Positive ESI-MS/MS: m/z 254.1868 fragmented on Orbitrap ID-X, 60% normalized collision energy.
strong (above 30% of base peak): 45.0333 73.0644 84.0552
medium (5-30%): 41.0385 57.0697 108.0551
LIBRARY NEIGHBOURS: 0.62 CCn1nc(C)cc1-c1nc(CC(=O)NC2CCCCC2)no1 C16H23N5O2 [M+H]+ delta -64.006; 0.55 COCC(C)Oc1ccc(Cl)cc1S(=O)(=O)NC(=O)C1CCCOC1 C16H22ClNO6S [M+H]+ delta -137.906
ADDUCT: [M+H]+
CANDIDATE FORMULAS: C13H23N3O2 (+2.0 ppm), C10H24FN3O3 (-2.6 ppm)
FORMULA: C13H23N3O2
SMILES: COCC(C)n1ccc(NC(=O)CC(C)(C)C)n1
